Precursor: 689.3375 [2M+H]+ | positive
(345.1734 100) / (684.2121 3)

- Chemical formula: C18H21FN4O2
- IHD? 10
- Instrument: Bruker timsTOF Pro 2
- CE: 20 eV
- Collision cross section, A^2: 238.3
